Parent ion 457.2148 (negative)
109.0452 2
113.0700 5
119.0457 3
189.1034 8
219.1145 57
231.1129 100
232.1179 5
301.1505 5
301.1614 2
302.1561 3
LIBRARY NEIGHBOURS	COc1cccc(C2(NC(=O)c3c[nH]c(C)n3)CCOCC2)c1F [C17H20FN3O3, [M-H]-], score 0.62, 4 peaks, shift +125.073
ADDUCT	[M+HCOO]-
CANDIDATE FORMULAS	C24H29FN2O3 (+0.9 ppm), C24H32N2O2S (-4.5 ppm), C24H32ClF3 (+5.2 ppm), C23H37ClO2S (-8.9 ppm), C25H27F3N2 (+9.6 ppm); 85 CHNOPSFCl formulas within 10 ppm
FORMULA	C24H29FN2O3
SMILES	O=C(NC1CCOC(c2ccccc2)C1)N1CCC(O)(Cc2ccc(F)cc2)CC1
INSTRUMENT	Bruker timsTOF Pro 2
COLLISION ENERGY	40 eV
CCS	225.8
